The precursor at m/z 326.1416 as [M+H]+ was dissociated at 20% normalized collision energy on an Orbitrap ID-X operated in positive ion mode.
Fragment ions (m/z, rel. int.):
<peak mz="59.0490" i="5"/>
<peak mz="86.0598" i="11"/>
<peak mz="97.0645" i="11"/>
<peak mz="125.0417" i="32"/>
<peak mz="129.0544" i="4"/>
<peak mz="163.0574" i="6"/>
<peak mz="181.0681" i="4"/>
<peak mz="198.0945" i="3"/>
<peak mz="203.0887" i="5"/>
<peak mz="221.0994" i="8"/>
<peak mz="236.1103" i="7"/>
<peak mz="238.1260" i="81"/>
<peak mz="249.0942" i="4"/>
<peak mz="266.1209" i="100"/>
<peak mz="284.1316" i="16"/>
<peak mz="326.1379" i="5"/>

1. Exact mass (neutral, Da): 325.1348
2. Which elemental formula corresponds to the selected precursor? C16H24NO4S+
3. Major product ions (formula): 284.1316 C14H22NO3S+; 266.1209 C14H20NO2S+; 238.1260 C13H20NOS+; 236.1103 C13H18NOS+; 221.0994 C13H17OS+; 125.0417 C7H9S+; 97.0645 C6H9O+; 86.0598 C4H8NO+
4. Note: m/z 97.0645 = C6H9O+
5. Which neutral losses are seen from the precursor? C2H2O (ketene) to 284.1316; C2H4O2 (acetic acid) to 266.1209
6. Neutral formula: C16H23NO4S
7. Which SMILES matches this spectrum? CC(=O)OC(C)(C)C(=O)NCC1(c2ccsc2)CCOCC1
